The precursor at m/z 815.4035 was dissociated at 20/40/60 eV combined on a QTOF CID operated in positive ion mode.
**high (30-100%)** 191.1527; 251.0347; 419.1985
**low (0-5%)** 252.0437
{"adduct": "[2M+Na]+", "formula": "C21H25FN6O", "precursor_ion": "C42H50F2N12NaO2+", "smiles": "O=C(Nc1ccn(-c2cccc(F)c2C#N)n1)N1CCN(C2CCC2)CC(C)C1", "name": "N-[1-(2-cyano-3-fluorophenyl)-1H-pyrazol-3-yl]-4-cyclobutyl-6-methyl-1,4-diazepane-1-carboxamide"}
